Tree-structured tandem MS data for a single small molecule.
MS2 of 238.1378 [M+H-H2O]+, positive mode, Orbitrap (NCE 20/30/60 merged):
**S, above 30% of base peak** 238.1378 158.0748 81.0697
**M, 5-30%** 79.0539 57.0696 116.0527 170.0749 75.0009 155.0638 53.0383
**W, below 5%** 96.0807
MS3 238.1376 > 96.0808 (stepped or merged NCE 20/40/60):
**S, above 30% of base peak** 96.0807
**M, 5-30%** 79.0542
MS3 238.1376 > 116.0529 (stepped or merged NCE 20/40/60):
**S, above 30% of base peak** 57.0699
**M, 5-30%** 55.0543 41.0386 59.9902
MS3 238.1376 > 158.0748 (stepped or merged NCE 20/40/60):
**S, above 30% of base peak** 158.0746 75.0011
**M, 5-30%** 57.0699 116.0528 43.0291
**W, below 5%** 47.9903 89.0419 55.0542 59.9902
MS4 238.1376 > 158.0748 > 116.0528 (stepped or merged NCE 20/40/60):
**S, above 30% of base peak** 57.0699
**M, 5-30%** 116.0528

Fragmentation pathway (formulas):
C12H20N3S+ -(C6H10N2S)-> C6H10N+
C12H20N3S+ -(C6H8)-> C6H12N3S+ -(CH2N2)-> C5H10NS+
- MolecularFormula: C12H21N3OS
- In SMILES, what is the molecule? CC(C)(C)c1nsc(NCC2(O)CCCC2)n1
